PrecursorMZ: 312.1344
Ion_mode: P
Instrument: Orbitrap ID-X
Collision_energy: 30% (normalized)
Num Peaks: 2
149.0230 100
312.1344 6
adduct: [M+H]+
candidate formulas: C17H17N3O3 (+0.4 ppm), C9H21N5O5S (+2.5 ppm), C14H18FN3O4 (-3.2 ppm); 19 CHNOPSFCl formulas within 5 ppm
formula: C17H17N3O3
groups: amide; benzene ring; pyridine; pyrrolidine
smiles: O1COc2ccc(C(=O)N3CCC(Nc4cccnc4)C3)cc21
